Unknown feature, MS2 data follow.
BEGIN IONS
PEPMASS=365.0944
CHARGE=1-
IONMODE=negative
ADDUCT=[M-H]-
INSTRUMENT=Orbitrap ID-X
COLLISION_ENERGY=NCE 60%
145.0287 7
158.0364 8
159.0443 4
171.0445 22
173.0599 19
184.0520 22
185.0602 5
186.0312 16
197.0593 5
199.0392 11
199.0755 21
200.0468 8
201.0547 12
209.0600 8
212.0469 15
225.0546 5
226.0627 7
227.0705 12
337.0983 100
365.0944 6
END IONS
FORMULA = C22H19ClO3
NAME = Atovaquone
SMILES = C1(=O)C(=O)C(C2CCC(c3ccc(Cl)cc3)CC2)=C(O)c2ccccc21
